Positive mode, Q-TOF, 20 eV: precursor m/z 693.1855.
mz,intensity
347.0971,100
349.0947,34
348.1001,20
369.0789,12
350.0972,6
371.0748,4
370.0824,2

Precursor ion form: [2M+H]+. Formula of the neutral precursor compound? C15H17ClF2N2O3.
